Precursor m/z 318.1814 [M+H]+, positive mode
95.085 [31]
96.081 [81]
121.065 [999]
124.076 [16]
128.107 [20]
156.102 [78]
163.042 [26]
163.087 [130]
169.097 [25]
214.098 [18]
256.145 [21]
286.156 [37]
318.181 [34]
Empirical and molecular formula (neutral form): C17H23N3O3
Q: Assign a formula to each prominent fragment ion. 286.156 C16H20N3O2+; 163.087 C9H11N2O+; 121.065 C8H9O+; 96.081 C6H10N+; 95.085 C7H11+
Which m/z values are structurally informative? 121.065 = methoxybenzyl
Propose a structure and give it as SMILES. c1cc(OC)ccc1Cc1noc(C2(COC)CCNCC2)n1
MS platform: Orbitrap ID-X
Which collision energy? 30% (normalized)
